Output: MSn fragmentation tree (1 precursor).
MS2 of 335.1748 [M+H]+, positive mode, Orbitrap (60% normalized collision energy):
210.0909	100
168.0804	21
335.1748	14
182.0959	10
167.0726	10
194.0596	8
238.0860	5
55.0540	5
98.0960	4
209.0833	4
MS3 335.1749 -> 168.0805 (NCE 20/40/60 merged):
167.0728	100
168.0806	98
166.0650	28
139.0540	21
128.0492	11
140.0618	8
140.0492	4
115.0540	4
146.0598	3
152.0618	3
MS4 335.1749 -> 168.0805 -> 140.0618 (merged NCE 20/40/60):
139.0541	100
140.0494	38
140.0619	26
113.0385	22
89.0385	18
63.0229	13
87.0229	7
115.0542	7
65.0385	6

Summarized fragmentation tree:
C21H23N2O2+ -(C9H13NO2)-> C12H10N+ -(CH2N)-> C11H8+
FORMULA	C21H22N2O2
SMILES	Cc1ccc(-c2cc(C(=O)N3CCCCCC3)c3ccccc3n2)o1
